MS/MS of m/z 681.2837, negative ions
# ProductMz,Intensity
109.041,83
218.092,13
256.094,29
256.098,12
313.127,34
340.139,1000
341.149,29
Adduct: [2M-H]-
Formula: C15H18F3N5O
Fragments: 340.139 C15H17F3N5O-, 109.041 C5H5N2O-
Smiles: c1(C2CCCN(Cc3nnc(C4CC4)o3)C2)cc(C(F)(F)F)[nH]n1
Instrument: Bruker timsTOF Pro 2
Collision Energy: stepped 20/40/60 eV
Ccs: 243.7
